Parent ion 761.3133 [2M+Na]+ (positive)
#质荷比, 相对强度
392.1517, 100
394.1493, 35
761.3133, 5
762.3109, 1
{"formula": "C18H25ClFN3O2", "instrument": "Bruker timsTOF Pro 2", "collision_energy": "20 eV", "ccs": "268.3"}
